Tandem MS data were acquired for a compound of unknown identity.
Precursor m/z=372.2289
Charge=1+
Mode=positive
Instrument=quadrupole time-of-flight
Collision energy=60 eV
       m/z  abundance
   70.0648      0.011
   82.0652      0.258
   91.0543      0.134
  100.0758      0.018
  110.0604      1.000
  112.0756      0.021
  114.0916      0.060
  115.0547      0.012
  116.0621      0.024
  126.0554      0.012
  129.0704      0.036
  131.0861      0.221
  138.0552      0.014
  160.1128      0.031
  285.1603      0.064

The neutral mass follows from [M+H]+ as 372.2289 - 1.0073 = 371.2216 Da.
Of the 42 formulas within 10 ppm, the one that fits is C21H29N3O3 (+2.0 ppm, RDBE 9).
Fragment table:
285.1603 C17H21N2O2+, loss of morpholine (C4H9NO)
131.0861 C10H11+, loss of C11H19N3O3
129.0704 C10H9+, loss of C11H21N3O3
114.0916 C6H12NO+, loss of C15H18N2O2
110.0604 C6H8NO+, loss of C15H22N2O2
91.0543 C7H7+, loss of C14H23N3O3; benzyl/tropylium
82.0652 C5H8N+, loss of C16H22N2O3
So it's O=C1CC(C(=O)N2CCCC2c2ccccc2)CN1CCN1CCOCC1, which fits C21H29N3O3.
